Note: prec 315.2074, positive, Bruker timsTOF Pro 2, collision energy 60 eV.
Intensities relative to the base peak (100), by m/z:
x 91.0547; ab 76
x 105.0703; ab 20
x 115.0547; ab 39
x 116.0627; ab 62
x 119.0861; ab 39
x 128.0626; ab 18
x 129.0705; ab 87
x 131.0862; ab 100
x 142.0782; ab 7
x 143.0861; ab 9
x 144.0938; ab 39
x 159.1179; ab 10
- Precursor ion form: [M+H]+
- From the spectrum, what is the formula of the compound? C19H26N2O2
- In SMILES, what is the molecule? Cc1cc(C)cc(C2(C(=O)N3CCC(C(N)=O)CC3)CCC2)c1
- Proper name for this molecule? 1-[1-(3,5-dimethylphenyl)cyclobutanecarbonyl]piperidine-4-carboxamide
